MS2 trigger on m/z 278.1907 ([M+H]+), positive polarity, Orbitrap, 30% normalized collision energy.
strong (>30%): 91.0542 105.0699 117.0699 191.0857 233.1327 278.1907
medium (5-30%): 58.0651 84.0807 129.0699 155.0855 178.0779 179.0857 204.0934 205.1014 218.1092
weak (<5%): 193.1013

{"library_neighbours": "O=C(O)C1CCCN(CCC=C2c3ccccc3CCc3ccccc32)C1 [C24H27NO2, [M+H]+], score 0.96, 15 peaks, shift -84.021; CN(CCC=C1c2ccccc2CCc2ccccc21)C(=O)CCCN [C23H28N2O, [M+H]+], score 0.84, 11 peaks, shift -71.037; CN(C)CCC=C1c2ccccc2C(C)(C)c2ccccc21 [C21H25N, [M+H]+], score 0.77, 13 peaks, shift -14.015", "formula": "C20H23N", "diagnostic_ions": "91.0542 = benzyl/tropylium; 58.0651 = dimethyliminium", "class": "Benzenoids / Dibenzocycloheptenes", "smiles": "CN(C)CCC=C1c2ccccc2CCc2ccccc21", "name": "amitriptyline"}
